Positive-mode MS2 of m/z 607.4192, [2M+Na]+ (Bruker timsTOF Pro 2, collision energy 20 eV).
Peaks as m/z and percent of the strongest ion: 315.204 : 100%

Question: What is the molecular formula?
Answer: C17H28N2O2
Question: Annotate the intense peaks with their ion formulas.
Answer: 315.204 C17H28N2NaO2+
